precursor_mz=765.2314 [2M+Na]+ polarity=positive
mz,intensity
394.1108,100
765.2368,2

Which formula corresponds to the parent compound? C17H22FNO5S
Which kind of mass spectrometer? Bruker timsTOF Pro 2
CE: 20 eV
CCS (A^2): 263.2
